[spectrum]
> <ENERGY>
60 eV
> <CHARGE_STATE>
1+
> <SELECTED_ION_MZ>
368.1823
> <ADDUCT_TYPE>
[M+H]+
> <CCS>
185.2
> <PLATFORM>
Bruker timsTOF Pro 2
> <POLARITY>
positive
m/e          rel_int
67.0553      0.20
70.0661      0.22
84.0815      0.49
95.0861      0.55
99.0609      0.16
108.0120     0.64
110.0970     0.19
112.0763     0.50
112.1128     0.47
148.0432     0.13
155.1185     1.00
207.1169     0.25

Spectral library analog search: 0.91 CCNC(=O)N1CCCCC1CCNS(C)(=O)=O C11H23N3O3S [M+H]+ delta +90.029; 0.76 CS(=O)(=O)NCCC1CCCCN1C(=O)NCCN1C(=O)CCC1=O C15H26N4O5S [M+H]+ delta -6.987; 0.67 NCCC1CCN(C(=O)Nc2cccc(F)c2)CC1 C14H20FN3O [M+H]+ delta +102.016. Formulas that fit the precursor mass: C13H21F4N7O (+1.8 ppm), C15H27F2N3O3S (+2.5 ppm), C13H24F3N7S (-4.3 ppm), C16H20F3N7 (+4.9 ppm), C14H26F5NO4 (-8.6 ppm); 56 CHNOPSFCl formulas within 10 ppm. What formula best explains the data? C15H27F2N3O3S. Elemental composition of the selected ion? C15H28F2N3O3S+. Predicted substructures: sulfonamide, urea, piperidine. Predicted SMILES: CS(=O)(=O)NCCC1CCCCN1C(=O)NC1CCC(F)(F)CC1.
